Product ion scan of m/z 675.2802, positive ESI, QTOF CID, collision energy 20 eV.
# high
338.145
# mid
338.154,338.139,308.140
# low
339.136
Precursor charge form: [2M+H]+
Neutral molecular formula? C15H20FN5OS
